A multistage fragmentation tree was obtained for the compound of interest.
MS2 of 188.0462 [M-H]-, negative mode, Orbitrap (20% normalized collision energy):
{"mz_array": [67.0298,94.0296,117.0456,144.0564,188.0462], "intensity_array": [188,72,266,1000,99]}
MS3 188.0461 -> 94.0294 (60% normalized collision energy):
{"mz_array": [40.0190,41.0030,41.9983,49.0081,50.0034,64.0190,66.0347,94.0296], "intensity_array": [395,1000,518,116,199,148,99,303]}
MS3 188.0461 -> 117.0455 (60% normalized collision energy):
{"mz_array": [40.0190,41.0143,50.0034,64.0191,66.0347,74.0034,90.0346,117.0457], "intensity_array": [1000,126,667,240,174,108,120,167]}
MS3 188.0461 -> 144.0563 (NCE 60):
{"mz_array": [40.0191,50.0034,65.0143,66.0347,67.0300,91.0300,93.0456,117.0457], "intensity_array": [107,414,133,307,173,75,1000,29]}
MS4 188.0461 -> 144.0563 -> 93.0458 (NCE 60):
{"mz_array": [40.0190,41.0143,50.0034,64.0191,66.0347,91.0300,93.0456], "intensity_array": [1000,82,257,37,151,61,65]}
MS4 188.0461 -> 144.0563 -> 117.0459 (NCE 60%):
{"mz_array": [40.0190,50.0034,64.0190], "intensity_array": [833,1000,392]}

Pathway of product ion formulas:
C9H6N3O2- -(C4H2N2O)-> C5H4NO-
C9H6N3O2- -(CO2)-> C8H6N3- -(C3HN)-> C5H5N2-
C9H6N3O2- -(CO2)-> C8H6N3- -(CHN)-> C7H5N2-
Molecular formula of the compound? C9H7N3O2. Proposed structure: O=C(O)c1ccc(-n2cccn2)nc1. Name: 6-(1H-pyrazol-1-yl)nicotinic acid.
